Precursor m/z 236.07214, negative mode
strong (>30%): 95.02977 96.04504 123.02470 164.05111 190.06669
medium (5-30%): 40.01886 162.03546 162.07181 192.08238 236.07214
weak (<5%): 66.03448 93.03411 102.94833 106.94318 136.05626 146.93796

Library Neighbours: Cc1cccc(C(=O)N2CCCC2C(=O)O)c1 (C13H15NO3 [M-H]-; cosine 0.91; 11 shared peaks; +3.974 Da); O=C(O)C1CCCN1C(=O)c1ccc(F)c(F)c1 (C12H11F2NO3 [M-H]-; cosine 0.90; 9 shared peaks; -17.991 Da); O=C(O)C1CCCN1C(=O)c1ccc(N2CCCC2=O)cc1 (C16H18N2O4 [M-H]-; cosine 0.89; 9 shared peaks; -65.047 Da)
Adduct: [M-H]-
Neutral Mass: 237.0801
Candidate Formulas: C6H13FN5O2P (+1.4 ppm), C15H11NO2 (+1.8 ppm), C7H12F5NO2 (+2.5 ppm), C12H12FNO3 (-3.0 ppm); 9 CHNOPSFCl formulas within 5 ppm
Formula: C12H12FNO3
Neutral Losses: CO2 (carbon dioxide) to 192.08238; CH2O2 (formic acid (or H2O + CO)) to 190.06669
Smiles: O=C(O)C1CCCN1C(=O)c1ccc(F)cc1
Name: 1-(4-fluorobenzoyl)pyrrolidine-2-carboxylic acid
Instrument: Orbitrap ID-X
Collision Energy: NCE 30%
